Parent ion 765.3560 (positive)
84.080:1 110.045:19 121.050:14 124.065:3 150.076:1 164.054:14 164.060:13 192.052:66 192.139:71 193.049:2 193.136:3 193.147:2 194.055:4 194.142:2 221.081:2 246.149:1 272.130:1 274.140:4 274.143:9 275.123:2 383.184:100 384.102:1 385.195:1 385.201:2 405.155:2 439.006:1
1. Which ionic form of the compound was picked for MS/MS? [2M+H]+
2. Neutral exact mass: 382.1753
3. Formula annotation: C19H22N6O3
4. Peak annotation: 192.139 C12H18NO+; 192.052 C7H6N5O2+
5. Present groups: amide; methoxy; benzene ring; piperidine
6. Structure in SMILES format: COc1cccc(C2CCN(C(=O)CCc3nc(-c4nnc[nH]4)no3)CC2)c1
7. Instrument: Bruker timsTOF Pro 2
8. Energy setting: 60 eV
9. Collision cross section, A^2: 255.4
